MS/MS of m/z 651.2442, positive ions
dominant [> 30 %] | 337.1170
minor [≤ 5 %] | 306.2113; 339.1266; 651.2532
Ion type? [2M+Na]+
MolecularFormula: C17H18N2O4
Calc. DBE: 10
MS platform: Bruker timsTOF Pro 2
Which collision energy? 20/40/60 eV combined
Collision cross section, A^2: 254.2
